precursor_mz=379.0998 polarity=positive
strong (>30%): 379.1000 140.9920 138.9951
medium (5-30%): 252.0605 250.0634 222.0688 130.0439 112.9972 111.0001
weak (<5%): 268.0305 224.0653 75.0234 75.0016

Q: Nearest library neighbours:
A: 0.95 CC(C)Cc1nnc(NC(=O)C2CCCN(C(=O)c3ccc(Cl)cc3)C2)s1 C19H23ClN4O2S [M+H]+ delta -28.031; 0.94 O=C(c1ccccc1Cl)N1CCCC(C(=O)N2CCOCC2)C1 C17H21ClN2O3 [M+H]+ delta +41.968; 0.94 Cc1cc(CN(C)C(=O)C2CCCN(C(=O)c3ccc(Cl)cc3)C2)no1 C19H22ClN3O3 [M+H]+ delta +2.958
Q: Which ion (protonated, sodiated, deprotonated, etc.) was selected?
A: [M+H]+
Q: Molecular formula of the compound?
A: C17H19ClN4O2S
Q: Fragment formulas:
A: 250.0634 C13H13ClNO2+, 138.9951 C7H4ClO+, 111.0001 C6H4Cl+
Q: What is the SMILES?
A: CCc1nnc(NC(=O)C2CCCN(C(=O)c3ccc(Cl)cc3)C2)s1
Q: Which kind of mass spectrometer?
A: Bruker timsTOF Pro 2
Q: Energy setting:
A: stepped 20/40/60 eV
Q: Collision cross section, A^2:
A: 188.4
